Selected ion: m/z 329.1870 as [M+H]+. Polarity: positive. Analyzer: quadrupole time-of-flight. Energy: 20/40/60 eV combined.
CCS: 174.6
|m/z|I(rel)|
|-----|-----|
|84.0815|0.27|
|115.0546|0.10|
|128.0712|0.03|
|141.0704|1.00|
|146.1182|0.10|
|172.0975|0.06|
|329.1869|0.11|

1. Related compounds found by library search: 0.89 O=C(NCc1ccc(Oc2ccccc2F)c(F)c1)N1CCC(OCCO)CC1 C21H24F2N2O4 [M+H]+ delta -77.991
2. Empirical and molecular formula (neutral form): C19H24N2O3
3. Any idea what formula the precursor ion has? C19H25N2O3+
4. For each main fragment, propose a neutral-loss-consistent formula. 172.0975 C8H14NO3+; 146.1182 C7H16NO2+; 141.0704 C11H9+; 128.0712 C6H10NO2+; 84.0815 C5H10N+
5. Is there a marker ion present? 84.0815 = tetrahydropyridinium (piperidine type)
6. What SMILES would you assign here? O=C(NCc1cccc2ccccc12)N1CCCC(OCCO)C1
